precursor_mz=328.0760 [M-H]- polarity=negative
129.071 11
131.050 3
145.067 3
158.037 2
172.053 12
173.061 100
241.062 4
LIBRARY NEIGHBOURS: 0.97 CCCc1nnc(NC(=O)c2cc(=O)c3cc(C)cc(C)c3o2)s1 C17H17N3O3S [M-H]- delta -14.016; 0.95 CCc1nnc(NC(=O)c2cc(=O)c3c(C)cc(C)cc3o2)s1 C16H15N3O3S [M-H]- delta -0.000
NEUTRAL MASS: 329.0834
CANDIDATE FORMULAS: C16H15N3O3S (-0.4 ppm), C9H18ClFN5O3P (+3.9 ppm), C13H22ClF2NS2 (-5.3 ppm); 70 CHNOPSFCl formulas within 10 ppm
FORMULA: C16H15N3O3S
SMILES: CCc1nnc(NC(=O)c2cc(=O)c3cc(C)cc(C)c3o2)s1
INSTRUMENT: Bruker timsTOF Pro 2
COLLISION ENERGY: 60 eV
CCS: 181.9
